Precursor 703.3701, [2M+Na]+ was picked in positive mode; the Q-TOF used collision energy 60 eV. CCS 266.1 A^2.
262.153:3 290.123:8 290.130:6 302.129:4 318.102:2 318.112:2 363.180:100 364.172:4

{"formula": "C19H24N4O2", "fragments": "363.180 C19H24N4NaO2+", "smiles": "CCNC(=O)CNC(=O)c1nc(-c2ccccc2)n2c1CCCCC2"}
